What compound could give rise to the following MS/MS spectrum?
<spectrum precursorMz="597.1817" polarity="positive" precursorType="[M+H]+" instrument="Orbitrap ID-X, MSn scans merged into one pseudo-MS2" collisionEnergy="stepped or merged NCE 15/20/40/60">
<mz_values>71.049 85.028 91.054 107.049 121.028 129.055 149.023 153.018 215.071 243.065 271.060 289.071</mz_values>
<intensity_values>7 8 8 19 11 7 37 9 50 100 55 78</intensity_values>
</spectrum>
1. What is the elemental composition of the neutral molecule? C27H32O15
2. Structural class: Flavonoids / Flavonoid glycosides
3. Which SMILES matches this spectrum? CC1OC(OCC2OC(Oc3cc(O)cc4c3C(=O)C(O)(Cc3ccc(O)cc3)O4)C(O)C(O)C2O)C(O)C(O)C1O
